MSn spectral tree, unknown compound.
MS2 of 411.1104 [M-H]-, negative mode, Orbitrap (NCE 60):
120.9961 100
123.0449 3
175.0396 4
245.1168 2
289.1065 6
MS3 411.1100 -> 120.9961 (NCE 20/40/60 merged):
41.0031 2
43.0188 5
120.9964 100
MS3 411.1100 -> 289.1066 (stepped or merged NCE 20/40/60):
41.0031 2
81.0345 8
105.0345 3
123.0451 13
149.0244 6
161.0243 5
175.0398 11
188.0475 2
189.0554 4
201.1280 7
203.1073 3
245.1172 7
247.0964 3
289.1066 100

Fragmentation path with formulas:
C19H23O8S- -(C16H18O5)-> C3H5O3S-
C19H23O8S- -(C3H6O3S)-> C16H17O5-
- Elemental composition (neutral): C19H24O8S
- Chemotaxonomic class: Phenylpropanoids and polyketides > Macrolides and analogues
- Identify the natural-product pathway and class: Polyketides / Macrolides
- Which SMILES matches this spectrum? CC1CCCC(SCC(O)C(=O)O)CC(=O)c2c(O)cc(O)cc2CC(=O)O1
- Which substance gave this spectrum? Sumalarin C
- Taxonomic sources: Penicillium sumatraense
